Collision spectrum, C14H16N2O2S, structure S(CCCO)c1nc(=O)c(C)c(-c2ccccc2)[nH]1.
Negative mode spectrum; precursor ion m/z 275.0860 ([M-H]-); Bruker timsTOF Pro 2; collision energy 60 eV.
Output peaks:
m/z 183.055 intensité 100 [C11H7N2O-]
m/z 140.050 intensité 38
m/z 183.060 intensité 15 [C8H11N2OS-]
m/z 185.067 intensité 14
m/z 142.065 intensité 13
m/z 140.054 intensité 6
